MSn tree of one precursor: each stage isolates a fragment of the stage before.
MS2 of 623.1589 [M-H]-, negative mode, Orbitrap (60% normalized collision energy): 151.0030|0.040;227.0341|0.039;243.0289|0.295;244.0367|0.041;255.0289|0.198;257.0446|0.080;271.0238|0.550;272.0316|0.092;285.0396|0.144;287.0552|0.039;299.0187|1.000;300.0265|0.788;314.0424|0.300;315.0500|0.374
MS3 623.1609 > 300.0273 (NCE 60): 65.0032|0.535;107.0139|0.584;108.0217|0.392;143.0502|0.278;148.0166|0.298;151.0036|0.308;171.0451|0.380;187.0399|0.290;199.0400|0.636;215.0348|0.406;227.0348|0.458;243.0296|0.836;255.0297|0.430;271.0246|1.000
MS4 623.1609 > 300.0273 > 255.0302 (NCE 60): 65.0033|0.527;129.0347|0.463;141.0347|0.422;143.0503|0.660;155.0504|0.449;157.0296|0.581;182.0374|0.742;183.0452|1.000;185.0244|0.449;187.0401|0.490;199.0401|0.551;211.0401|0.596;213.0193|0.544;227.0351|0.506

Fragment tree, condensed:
C28H31O16- -(C13H23O9)-> C15H8O7- -(CHO2)-> C14H7O5-
FORMULA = C28H32O16
SMILES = C1(O)C(OCC2OC(Oc3c(-c4ccc(O)c(OC)c4)oc4cc(O)cc(O)c4c3=O)C(O)C(O)C2O)OC(C)C(O)C1O
REPORTED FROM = Calendula officinalis, Ginkgo biloba and 45 more
